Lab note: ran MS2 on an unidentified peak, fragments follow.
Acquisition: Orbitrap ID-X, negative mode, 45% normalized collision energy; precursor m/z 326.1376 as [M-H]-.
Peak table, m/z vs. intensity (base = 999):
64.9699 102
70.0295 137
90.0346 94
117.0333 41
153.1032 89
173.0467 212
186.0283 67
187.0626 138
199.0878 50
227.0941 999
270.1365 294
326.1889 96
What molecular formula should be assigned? C15H17N7O2. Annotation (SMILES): O=C(c1ccc2n[nH]nc2c1)N1CCCC(n2cc(CO)nn2)C1.
